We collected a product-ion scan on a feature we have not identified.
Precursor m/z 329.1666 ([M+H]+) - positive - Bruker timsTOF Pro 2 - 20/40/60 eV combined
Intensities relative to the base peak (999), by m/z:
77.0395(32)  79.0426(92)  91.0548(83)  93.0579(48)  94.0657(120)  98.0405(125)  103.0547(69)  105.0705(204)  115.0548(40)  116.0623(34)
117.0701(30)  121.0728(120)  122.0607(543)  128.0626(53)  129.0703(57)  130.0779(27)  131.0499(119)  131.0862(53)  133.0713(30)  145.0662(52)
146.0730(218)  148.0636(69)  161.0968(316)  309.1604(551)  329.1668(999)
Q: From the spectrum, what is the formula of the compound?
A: C19H21FN2O2
Q: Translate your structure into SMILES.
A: COc1cc(C2(C(=O)NC(C)c3ccncc3F)CC2)ccc1C
